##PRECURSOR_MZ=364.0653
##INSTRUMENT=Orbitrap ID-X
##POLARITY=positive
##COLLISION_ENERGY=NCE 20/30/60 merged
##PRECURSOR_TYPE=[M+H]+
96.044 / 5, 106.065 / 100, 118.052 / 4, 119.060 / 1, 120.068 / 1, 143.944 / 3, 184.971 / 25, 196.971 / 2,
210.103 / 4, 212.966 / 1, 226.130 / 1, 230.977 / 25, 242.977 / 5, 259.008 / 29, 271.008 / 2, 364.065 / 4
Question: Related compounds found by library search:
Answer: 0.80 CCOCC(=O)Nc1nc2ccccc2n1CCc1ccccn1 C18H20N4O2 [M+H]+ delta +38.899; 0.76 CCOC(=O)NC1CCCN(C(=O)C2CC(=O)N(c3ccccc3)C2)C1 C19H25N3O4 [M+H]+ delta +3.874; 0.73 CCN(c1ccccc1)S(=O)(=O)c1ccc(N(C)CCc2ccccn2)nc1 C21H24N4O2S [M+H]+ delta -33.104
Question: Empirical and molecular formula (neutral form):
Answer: C16H18BrN3O2
Question: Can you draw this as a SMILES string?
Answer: CCOC(=O)c1nc(N(C)CCc2ccccn2)ccc1Br
